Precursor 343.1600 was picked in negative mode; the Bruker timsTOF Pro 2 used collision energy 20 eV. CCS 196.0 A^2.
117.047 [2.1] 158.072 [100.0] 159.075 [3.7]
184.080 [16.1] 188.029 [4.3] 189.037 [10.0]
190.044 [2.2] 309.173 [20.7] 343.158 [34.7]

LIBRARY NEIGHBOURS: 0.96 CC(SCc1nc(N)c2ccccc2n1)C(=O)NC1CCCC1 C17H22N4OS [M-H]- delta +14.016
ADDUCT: [M-H]-
FORMULA: C18H24N4OS
FRAGMENTS: 188.029 C9H6N3S-; 184.080 C9H14NOS-; 158.072 C9H8N3-
SMILES: CC(SCc1nc(N)c2ccccc2n1)C(=O)NC1CCCCC1
